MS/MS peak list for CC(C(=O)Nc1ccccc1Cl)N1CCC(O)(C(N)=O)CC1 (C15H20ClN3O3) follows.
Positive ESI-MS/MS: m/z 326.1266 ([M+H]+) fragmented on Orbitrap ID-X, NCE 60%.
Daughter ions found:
strong (>30%): 126.0911 [C7H12NO+] 171.1129 [C8H15N2O2+]
medium (5-30%): 56.0493 [C3H6N+] 98.0597 [C5H8NO+]
weak (<5%): 44.0493 [C2H6N+] 110.0598 [C6H8NO+]
